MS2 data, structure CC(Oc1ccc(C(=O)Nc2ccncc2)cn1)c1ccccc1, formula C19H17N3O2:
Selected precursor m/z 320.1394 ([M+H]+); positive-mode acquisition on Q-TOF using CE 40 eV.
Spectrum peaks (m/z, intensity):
strong (>30%): 122.024 95.061
medium (5-30%): 96.045 94.029
weak (<5%): 105.070
